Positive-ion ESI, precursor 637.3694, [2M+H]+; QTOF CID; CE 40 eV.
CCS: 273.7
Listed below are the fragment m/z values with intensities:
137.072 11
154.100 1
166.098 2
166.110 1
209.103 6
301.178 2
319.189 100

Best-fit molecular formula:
C15H22N6O2
How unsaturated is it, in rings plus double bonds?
8
Write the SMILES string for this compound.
CCn1cc(C(=O)NCC2CCC(c3nc(C)n[nH]3)O2)c(C)n1
